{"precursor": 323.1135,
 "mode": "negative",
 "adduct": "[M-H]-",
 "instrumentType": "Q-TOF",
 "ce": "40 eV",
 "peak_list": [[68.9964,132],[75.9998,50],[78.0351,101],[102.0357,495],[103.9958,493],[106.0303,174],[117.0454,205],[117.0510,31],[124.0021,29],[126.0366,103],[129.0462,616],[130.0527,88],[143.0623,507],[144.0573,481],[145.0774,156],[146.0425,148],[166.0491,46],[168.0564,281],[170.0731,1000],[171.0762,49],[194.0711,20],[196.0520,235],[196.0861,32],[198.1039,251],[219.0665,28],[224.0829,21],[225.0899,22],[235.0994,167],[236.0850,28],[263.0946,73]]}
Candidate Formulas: C7H17ClF4N8 (+2.1 ppm), C15H15F3N4O (+3.0 ppm), C10H21F4N2O3P (-5.6 ppm), C11H22FN4O2PS (+7.0 ppm), C14H17FN4O4 (-8.0 ppm); 53 CHNOPSFCl formulas within 10 ppm
Formula: C15H15F3N4O
Fragments: 129.0462 C8H5N2-; 103.9958 C3F2NO-; 102.0357 C4H5FNO-
Smiles: FC(F)(F)CNC(=O)C1CCCN1c1cnc2ccccc2n1
